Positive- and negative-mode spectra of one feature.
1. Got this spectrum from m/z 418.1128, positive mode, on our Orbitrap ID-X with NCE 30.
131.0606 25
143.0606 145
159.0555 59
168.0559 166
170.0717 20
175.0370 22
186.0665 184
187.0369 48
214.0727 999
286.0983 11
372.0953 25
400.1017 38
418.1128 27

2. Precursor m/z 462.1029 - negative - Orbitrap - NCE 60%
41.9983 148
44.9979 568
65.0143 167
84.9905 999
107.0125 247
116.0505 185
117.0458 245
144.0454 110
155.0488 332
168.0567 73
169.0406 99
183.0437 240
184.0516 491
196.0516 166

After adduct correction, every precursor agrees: 417.1055 from 418.1128 as [M+H]+, 417.1047 from 462.1029 as [M+HCOO]-.
Best-fit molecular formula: C19H14F3N5O3. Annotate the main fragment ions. from the [M+H]+ precursor, 400.1017 C19H13F3N5O2+; 214.0727 C10H8N5O+; 187.0369 C9H6F3O+. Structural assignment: O=c1c2nnn(-c3ccccc3)c2ncn1CC(O)c1ccc(OC(F)(F)F)cc1.
